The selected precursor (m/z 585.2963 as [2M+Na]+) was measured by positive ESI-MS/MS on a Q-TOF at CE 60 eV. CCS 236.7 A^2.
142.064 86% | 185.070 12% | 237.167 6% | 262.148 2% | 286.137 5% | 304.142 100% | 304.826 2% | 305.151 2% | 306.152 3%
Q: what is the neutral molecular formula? C14H20FN3O2. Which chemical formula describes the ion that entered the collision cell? C28H40F2N6NaO4+. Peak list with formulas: 185.070 C6H11FN2NaO2+; 142.064 C5H10FNNaO+. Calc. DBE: 6. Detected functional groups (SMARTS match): alcohol, urea, pyridine, pyrrolidine. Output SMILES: Cc1cccnc1CCNC(=O)N1CC(F)CC1CO.
